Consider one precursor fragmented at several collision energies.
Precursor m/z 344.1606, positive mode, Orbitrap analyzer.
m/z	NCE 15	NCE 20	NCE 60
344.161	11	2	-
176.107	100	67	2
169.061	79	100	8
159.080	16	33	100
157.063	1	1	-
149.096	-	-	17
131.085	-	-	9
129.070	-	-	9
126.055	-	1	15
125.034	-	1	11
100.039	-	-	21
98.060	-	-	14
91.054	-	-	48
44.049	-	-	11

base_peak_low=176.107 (C11H14NO+); base_peak_high=159.080 (C11H11O+)
Which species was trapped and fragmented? [M+H]+
What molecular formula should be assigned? C18H21N3O4
Any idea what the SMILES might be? O=C(NCc1cn(CCO)c(=O)[nH]c1=O)c1ccc2c(c1)CCCC2
